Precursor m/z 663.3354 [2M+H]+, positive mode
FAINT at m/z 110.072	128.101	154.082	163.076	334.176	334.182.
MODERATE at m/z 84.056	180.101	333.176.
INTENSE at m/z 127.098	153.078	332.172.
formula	C16H21N5O3
rdbe	9
name	1-[2-(2,3-dihydro-1,4-benzodioxin-6-yl)ethyl]-3-[1-(4-methyl-4H-1,2,4-triazol-3-yl)ethyl]urea
smiles	CC(NC(=O)NCCc1ccc2c(c1)OCCO2)c1nncn1C
instrument	Bruker timsTOF Pro 2
collision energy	stepped 20/40/60 eV
ccs	242.1
